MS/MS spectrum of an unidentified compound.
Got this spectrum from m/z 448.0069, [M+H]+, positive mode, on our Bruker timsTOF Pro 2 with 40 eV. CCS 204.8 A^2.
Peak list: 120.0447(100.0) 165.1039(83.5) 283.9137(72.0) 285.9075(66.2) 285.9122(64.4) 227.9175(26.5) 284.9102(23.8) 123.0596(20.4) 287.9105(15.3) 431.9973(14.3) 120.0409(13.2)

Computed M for [M+H]+: 448.0069 - 1.0073 = 446.9996
Elemental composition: C19H15BrClN3O3, +2.4 ppm, RDBE 13.
Explaining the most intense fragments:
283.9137 C10H4BrClNO2+, loss of C9H12N2O
165.1039 C9H13N2O+, loss of C10H3BrClNO2
120.0447 C7H6NO+, loss of C12H10BrClN2O2
Match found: C19H15BrClN3O3 / CCNC(=O)c1ccc(NC(=O)c2c[nH]c3c(Cl)cc(Br)cc3c2=O)cc1
Some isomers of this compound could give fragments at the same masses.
